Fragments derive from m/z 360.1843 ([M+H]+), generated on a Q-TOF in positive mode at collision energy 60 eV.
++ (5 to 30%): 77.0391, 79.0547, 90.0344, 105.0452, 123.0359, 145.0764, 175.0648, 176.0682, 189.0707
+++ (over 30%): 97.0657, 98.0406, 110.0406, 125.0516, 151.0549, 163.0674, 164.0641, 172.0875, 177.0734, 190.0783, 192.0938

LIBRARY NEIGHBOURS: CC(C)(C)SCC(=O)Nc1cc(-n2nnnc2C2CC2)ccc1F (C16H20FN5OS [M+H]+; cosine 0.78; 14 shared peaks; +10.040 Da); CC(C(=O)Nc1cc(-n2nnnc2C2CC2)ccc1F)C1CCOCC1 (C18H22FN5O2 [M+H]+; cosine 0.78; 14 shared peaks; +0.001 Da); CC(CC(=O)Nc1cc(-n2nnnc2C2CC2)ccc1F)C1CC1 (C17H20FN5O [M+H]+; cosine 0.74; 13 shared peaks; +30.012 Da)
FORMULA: C18H22FN5O2
PRECURSOR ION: C18H23FN5O2+
FRAGMENTS: 177.0734 C11H10FO+, 151.0549 C9H8FO+, 97.0657 C6H9O+
SMILES: O=C(CCC1CCCOC1)Nc1cc(-n2nnnc2C2CC2)ccc1F
